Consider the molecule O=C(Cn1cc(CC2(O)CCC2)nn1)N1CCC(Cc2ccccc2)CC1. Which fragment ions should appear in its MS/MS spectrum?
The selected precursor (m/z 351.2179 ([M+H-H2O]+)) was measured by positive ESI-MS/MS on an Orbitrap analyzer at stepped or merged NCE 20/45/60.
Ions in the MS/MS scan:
56.049 289 C3H6N+
70.065 209 C4H8N+
82.065 331 C5H8N+
84.081 210 C5H10N+
91.054 575 C7H7+
120.081 321 C8H10N+
174.128 624 C12H16N+
188.144 409 C13H18N+
240.044 134
351.218 999 C21H27N4O+
